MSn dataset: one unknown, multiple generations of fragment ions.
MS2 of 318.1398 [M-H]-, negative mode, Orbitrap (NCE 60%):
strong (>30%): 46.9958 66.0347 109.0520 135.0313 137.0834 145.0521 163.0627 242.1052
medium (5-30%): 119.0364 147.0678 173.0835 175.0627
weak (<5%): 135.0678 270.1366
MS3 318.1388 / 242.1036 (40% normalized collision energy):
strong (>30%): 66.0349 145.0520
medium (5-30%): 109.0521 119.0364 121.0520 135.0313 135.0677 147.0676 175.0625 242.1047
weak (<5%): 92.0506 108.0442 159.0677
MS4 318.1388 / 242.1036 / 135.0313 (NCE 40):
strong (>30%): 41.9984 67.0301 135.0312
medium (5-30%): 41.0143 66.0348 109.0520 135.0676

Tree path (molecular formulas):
C15H20N5OS-, minus C3H8S gives C12H12N5O-, minus C7H9N gives C5H3N4O-
Which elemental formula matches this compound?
C15H21N5OS
SMILES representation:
CSCCC(C(=O)Nc1n[nH]c(C2CCC2)n1)n1cccc1
